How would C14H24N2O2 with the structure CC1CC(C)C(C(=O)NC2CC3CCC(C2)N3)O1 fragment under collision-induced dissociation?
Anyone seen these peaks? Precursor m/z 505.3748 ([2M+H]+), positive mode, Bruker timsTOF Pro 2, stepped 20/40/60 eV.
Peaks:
|mass|norm. int.|
|:---|:---|
|84.082|45|
|93.070|27|
|99.080|139|
|110.094|33|
|236.153|31|
|236.167|198|
|253.192|1000|
